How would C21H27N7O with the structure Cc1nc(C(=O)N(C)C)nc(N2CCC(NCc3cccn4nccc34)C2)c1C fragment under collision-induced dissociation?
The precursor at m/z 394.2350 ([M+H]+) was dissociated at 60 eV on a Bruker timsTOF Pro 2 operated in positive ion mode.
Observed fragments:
+++, over 30%	131.061
++, 5 to 30%	77.039, 104.050
+, up to 5%	78.035
